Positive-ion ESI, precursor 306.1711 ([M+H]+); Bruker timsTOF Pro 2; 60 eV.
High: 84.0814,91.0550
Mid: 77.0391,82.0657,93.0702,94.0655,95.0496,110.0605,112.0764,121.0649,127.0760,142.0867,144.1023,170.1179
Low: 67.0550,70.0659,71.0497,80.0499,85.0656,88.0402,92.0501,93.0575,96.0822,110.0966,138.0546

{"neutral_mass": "305.1627", "precursor_ion": "C17H24NO4+", "fragments": "112.0764 C6H10NO+, 110.0605 C6H8NO+, 91.0550 C7H7+, 84.0814 C5H10N+, 82.0657 C5H8N+", "diagnostic_ions": "84.0814 = tetrahydropyridinium (piperidine type), 77.0391 = phenyl", "formula": "C17H23NO4", "rdbe": "7", "groups": "ester, amide, methoxy, benzene ring, piperidine", "smiles": "C(=O)(CCOc1ccc(C)cc1)N1CCC(C(=O)OC)CC1"}
